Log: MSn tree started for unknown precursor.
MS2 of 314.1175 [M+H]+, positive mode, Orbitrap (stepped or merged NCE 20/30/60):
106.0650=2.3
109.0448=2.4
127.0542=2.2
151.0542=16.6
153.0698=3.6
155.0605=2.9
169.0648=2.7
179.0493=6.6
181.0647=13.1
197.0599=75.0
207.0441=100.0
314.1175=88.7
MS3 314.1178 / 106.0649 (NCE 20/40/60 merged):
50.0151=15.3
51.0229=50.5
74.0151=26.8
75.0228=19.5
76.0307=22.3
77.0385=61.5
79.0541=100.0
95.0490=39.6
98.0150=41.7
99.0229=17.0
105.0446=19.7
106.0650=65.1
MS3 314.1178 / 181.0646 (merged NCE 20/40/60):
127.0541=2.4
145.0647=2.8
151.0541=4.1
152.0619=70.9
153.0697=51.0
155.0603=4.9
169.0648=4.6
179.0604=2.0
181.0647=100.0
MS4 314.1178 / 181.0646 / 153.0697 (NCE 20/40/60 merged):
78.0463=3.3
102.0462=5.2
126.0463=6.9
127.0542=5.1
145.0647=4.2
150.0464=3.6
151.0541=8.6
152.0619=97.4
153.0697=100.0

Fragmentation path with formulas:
C21H16NO2+, minus C14H8O2 gives C7H8N+
C21H16NO2+, minus C8H7NO gives C13H9O+, minus CO gives C12H9+
{"formula": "C21H15NO2", "name": "n-(4-methylphenyl)-9-oxo-9h-fluorene-4-carboxamide", "smiles": "Cc1ccc(NC(=O)c2cccc3c2-c2ccccc2C3=O)cc1"}
